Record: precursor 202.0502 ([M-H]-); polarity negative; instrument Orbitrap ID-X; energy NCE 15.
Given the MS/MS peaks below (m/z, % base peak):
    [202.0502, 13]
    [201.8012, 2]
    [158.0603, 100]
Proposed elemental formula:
C11H9NO3
Enter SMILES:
Cc1c(C(=O)O)[nH]c(=O)c2ccccc12
What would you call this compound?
4-Methyl-1-oxo-1,2-dihydroisoquinoline-3-carboxylic acid
